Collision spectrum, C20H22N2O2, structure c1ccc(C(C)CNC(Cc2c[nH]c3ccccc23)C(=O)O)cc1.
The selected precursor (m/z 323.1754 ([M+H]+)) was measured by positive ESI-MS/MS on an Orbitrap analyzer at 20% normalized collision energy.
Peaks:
[188.070,100]; [132.081,76]; [192.102,57]; [323.175,38]; [146.096,19]; [119.085,16]; [146.060,7]; [91.054,6]
